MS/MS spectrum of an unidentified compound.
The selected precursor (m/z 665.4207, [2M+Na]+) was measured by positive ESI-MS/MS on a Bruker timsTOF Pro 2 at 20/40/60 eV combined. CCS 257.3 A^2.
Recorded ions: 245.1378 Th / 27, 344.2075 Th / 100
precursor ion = C32H54N10NaO4+
formula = C16H27N5O2
smiles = Cn1cc(CC(=O)NC2CCN(C(=O)NC(C)(C)C)CC2)cn1
name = N-tert-butyl-4-[2-(1-methyl-1H-pyrazol-4-yl)acetamido]piperidine-1-carboxamide
